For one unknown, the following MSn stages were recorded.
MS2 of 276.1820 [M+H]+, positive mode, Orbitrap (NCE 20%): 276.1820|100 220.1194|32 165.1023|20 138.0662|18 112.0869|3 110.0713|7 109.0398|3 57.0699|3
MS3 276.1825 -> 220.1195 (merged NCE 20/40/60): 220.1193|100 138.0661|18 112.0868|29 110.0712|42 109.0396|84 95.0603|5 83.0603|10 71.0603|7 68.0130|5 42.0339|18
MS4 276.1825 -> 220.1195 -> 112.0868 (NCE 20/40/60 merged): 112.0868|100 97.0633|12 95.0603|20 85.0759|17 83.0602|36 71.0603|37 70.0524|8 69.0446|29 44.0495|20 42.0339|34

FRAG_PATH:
C14H22N5O+ -(C4H8)-> C10H14N5O+ -(C5H4N2O)-> C5H10N3+
Suggest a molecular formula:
C14H21N5O
Compound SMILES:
Cc1c(C(=O)N(C)c2cnn(C)c2)cnn1CC(C)C
